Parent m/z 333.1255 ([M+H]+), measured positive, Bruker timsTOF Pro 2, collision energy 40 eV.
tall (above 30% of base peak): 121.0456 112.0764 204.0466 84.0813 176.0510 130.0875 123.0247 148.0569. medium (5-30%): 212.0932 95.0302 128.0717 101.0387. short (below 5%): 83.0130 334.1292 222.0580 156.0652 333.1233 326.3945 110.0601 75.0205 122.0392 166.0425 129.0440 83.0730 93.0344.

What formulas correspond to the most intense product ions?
204.0466 C11H7FNO2+; 176.0510 C10H7FNO+; 130.0875 C6H12NO2+; 112.0764 C6H10NO+; 84.0813 C5H10N+
Assigned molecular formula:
C17H17FN2O4
What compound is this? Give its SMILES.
O=C(O)C1CCCN(C(=O)Cc2coc(-c3ccc(F)cc3)n2)C1
